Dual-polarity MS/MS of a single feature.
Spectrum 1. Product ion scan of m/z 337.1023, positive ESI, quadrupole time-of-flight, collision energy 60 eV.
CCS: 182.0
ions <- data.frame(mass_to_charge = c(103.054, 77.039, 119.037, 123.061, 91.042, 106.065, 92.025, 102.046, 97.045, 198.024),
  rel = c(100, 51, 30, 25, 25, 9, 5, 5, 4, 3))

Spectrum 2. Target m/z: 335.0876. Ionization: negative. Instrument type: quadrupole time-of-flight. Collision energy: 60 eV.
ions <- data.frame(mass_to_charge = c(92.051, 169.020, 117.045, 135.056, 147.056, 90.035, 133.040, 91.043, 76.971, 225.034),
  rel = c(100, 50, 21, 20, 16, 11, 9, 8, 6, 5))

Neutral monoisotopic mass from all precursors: 336.0950 from 337.1023 as [M+H]+, 336.0949 from 335.0876 as [M-H]-.
Formula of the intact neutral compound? C16H17FN2O3S
Major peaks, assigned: from the [M-H]- precursor, 147.056 C8H7N2O-; 135.056 C7H7N2O-; 117.045 C7H5N2-; 92.051 C6H6N-; 90.035 C6H4N-
Can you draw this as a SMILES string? c1cc(C(=O)NCCc2ccccc2F)ccc1NS(C)(=O)=O
